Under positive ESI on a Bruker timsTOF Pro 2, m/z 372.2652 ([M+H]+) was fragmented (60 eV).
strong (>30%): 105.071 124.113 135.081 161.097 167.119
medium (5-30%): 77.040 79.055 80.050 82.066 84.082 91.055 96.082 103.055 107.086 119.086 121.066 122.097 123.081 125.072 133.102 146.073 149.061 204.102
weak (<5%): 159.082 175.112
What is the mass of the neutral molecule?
371.2573
Determine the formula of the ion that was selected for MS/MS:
C22H34N3O2+
What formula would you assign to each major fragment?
167.119 C9H15N2O+; 124.113 C8H14N+; 105.071 C8H9+
Label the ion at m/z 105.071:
C8H9+
Neutral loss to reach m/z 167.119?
C13H19NO
Motif-indicating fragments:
84.082 = tetrahydropyridinium (piperidine type), 77.040 = phenyl
Which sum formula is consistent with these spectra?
C22H33N3O2
Double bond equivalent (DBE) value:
8
What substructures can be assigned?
tertiary amine, urea, benzene ring, piperidine
Tentative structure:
Cc1ccc(OC2CCN(C(=O)NC3CCN(C4CC4)CC3)CC2)cc1C
